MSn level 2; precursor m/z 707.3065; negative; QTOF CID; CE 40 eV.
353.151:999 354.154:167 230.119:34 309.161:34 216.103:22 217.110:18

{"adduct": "[2M-H]-", "neutral_mass": "354.1580", "formula": "C20H22N2O4", "smiles": "c1ccc(C(=O)NC2(C(=O)O)CCCCC2)cc1OCc1cccnc1"}
